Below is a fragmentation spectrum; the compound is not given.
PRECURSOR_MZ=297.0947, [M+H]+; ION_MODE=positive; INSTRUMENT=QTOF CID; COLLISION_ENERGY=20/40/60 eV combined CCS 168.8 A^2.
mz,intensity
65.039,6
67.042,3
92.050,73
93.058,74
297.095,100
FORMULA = C16H10F2N4
SMILES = N#Cc1cnc2c(F)cc(F)cc2c1NCc1cccnc1
